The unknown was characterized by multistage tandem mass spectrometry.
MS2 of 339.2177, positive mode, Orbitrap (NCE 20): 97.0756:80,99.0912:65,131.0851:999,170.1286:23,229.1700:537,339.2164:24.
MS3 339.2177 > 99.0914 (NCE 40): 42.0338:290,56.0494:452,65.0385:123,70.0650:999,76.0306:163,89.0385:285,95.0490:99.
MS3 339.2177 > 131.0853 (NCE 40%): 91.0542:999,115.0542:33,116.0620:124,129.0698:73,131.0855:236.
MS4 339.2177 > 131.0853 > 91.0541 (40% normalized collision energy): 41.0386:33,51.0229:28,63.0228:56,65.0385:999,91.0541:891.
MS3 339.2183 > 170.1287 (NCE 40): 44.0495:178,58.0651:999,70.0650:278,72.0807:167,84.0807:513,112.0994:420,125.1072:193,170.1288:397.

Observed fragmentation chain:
C20H27N4O+ -(C15H16N2O)-> C5H11N2+
C20H27N4O+ -(C10H16N4O)-> C10H11+ -(C3H4)-> C7H7+
- How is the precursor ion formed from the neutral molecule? [M+H]+
- State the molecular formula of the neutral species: C20H26N4O
- Please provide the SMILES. CC(=Cc1ccccc1)CN1CCN(C)C(c2nc(C3CC3)no2)C1
